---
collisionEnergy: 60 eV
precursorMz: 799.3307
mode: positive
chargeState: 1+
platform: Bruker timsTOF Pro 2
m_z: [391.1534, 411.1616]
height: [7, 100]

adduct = [2M+Na]+
formula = C20H22F2N4O2
